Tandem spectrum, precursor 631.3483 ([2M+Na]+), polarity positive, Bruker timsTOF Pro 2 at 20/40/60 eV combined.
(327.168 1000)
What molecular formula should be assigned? C17H24N2O3. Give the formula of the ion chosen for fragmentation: C34H48N4NaO6+. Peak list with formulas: 327.168 C17H24N2NaO3+.
